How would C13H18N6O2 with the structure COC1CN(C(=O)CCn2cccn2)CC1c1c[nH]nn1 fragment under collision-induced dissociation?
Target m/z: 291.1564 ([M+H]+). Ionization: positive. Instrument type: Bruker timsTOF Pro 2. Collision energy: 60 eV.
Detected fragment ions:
over 30%: 137.083 [C6H9N4+] / 92.050 [C6H6N+] / 80.050 [C5H6N+] / 69.045 [C3H5N2+]. 5 to 30%: 169.108 [C7H13N4O+] / 109.076 / 109.053 [C4H5N4+] / 108.068 [C6H8N2+] / 107.061 [C6H7N2+] / 97.053 / 94.065 [C6H8N+] / 82.066 [C5H8N+] / 81.045 [C4H5N2+] / 68.050 [C4H6N+] / 67.042 [C4H5N+] / 65.039 [C5H5+].
